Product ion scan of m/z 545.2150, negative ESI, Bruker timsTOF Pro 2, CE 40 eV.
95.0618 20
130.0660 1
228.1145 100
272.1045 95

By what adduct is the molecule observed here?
[2M-H]-
Elemental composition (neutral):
C14H15N3O3
Label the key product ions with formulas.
272.1045 C14H14N3O3-; 228.1145 C13H14N3O-; 95.0618 C5H7N2-
Best-matching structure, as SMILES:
CCc1cc(C(=O)Nc2ccc(C)c(C(=O)O)c2)n[nH]1
